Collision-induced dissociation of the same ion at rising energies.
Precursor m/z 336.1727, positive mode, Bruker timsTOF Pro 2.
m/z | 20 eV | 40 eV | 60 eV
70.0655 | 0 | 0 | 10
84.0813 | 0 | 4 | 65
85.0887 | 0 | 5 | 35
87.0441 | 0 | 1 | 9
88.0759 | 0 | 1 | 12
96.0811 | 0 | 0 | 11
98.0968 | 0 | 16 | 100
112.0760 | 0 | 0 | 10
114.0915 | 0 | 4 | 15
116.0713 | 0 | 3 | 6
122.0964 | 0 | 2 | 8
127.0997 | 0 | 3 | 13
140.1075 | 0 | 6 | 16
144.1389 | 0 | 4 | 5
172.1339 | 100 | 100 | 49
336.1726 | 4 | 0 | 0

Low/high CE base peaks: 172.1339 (C9H18NO2+) / 98.0968 (C6H12N+).
Question: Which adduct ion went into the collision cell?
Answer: [M+H]+
Question: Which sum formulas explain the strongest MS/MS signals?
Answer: 172.1339 C9H18NO2+, 140.1075 C8H14NO+, 127.0997 C7H13NO+, 114.0915 C6H12NO+, 112.0760 C6H10NO+, 98.0968 C6H12N+, 96.0811 C6H10N+, 88.0759 C4H10NO+
Question: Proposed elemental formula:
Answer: C17H22FN3O3
Question: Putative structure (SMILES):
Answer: n1oc(CN2CC(COC)OC(C)(C)C2)nc1-c1ccccc1F
